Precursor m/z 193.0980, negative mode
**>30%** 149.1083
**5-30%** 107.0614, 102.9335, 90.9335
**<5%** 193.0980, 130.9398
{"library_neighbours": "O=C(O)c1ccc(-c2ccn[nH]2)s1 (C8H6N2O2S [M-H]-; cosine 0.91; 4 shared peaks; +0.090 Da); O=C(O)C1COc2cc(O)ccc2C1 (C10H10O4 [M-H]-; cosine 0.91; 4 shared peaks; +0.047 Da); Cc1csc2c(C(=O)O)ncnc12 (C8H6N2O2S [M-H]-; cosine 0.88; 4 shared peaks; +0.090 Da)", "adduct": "[M-H]-", "neutral_mass": "194.1055", "candidate_formulas": "C10H14N2O2 (-1.3 ppm), C5H15ClN6 (+3.1 ppm)", "formula": "C10H14N2O2", "precursor_ion": "C10H13N2O2-", "fragments": "149.1083 C9H13N2-; 107.0614 C6H7N2-", "smiles": "Cc1cn2c(n1)C(C)CC(C(=O)O)C2", "instrument": "Orbitrap ID-X", "collision_energy": "NCE 30%"}
